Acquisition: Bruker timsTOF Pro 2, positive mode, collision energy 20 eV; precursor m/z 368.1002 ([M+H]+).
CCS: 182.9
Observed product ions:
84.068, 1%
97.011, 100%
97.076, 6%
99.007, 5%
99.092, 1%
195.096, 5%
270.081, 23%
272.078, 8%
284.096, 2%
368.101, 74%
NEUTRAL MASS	367.0921
PRECURSOR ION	C17H20ClFN3OS+
FRAGMENTS	270.081 C12H14ClFN3O+, 97.076 C5H9N2+, 97.011 C5H5S+
FORMULA	C17H19ClFN3OS
RDBE	9
GROUPS	amide, tertiary amine, benzene ring, piperazine, thiophene, aryl fluoride, aryl chloride
SMILES	O=C(CN1CCN(Cc2cccs2)CC1)Nc1ccc(F)cc1Cl
